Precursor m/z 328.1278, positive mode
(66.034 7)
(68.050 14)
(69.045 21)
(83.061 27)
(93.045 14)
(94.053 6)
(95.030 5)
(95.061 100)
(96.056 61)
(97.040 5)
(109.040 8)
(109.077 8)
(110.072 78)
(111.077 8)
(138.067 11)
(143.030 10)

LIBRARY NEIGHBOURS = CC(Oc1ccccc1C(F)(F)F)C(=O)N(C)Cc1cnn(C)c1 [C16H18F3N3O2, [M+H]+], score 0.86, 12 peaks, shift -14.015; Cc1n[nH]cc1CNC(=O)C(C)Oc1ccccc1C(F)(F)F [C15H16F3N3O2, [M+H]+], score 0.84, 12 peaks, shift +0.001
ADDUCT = [M+H]+
NEUTRAL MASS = 327.1195
FORMULA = C15H16F3N3O2
FRAGMENTS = 110.072 C5H8N3+, 96.056 C4H6N3+, 95.061 C5H7N2+, 83.061 C4H7N2+, 69.045 C3H5N2+
SMILES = c1(OC(C)C(=O)NCc2cnn(C)c2)ccccc1C(F)(F)F
INSTRUMENT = Bruker timsTOF Pro 2
COLLISION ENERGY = 60 eV
CCS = 174.3
